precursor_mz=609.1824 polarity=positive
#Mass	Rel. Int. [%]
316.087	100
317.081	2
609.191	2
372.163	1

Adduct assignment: [2M+Na]+. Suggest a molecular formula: C14H13F2N3O2. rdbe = 9. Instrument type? Bruker timsTOF Pro 2. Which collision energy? 20 eV. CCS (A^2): 244.8.
